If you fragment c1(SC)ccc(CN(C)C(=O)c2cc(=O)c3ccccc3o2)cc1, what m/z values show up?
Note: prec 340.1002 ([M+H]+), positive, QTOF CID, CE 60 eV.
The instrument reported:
137.042	100	C8H9S+
122.019	90	C7H6S+
147.045	80	C9H7O2+
121.015	34
77.039	16	C6H5+
91.054	16	C7H7+
151.046	8	C8H9NS+
105.034	8
78.046	6	C6H6+
89.039	3	C7H5+
146.038	3	C9H6O2+
254.040	2
103.055	2	C8H7+
CCS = 173.4
